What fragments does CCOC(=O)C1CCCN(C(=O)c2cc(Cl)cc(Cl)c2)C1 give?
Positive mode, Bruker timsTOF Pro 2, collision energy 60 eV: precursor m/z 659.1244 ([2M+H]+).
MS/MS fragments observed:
172.956	100	C7H3Cl2O+
256.029	61	C12H12Cl2NO+
284.023	22	C13H12Cl2NO2+
Collision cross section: 239.3
